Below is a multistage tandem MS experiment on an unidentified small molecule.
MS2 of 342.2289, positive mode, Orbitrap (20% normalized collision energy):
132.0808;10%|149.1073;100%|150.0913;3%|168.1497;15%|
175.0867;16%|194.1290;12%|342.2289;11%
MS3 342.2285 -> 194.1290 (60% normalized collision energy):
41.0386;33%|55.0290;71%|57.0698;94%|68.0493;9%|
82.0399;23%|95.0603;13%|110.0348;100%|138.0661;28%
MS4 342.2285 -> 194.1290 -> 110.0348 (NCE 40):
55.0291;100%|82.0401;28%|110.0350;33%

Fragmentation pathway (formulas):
C19H28N5O+ -(C9H12N2)-> C10H16N3O+
adduct	[M+H]+
formula	C19H27N5O
smiles	C1(NC(=O)Nc2cnn(CC(C)C)c2CC)CCCc2cccnc21
